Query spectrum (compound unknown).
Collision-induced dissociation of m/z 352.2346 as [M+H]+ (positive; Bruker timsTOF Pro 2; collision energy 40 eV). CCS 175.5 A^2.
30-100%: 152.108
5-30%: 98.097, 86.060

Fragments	152.108 C9H14NO+; 98.097 C6H12N+; 86.060 C4H8NO+
Formula	C17H29N5O3
Smiles	C1(N(C)C(=O)CCn2ncn(C)c2=O)CCCC1N1CCC(OC)C1
